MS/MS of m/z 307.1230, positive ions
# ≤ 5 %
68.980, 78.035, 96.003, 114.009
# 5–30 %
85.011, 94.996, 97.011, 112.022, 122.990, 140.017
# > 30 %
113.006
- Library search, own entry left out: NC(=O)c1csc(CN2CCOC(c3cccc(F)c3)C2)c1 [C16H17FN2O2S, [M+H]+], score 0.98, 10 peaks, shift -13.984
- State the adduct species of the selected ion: [M+H]+
- How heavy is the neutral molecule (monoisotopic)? 306.1150
- Formulas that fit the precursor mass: C14H15F5N2 (+0.6 ppm), C15H24Cl2O2 (+1.3 ppm), C14H18N4O2S (+2.2 ppm), C8H18ClF3N6O (-8.3 ppm); 41 CHNOPSFCl formulas within 10 ppm
- Neutral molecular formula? C14H18N4O2S
- Main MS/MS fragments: 140.017 C6H6NOS+, 113.006 C5H5OS+, 97.011 C5H5S+, 94.996 C5H3S+, 85.011 C4H5S+
- What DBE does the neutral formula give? 8
- List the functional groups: amide, thiophene
- Structure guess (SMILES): NC(=O)c1csc(CNc2nnc(CC3CCCC3)o2)c1
- Instrument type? Bruker timsTOF Pro 2
- CE: 60 eV
- Collision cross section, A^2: 177.6
